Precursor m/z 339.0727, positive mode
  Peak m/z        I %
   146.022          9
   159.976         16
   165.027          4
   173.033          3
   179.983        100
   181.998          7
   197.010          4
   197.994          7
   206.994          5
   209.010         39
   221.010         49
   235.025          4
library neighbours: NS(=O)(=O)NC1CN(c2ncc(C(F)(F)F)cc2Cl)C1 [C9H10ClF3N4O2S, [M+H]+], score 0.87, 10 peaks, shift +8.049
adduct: [M+H]+
formula: C13H14ClF3N2O3
groups: ester; methoxy; pyridine; morpholine; trifluoromethyl; aryl chloride
smiles: COC(=O)C1CN(c2ncc(C(F)(F)F)cc2Cl)CC(C)O1
name: methyl (6R)-4-[3-chloro-5-(trifluoromethyl)pyridin-2-yl]-6-methylmorpholine-2-carboxylate
instrument: Bruker timsTOF Pro 2
collision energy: 60 eV
ccs: 166.9
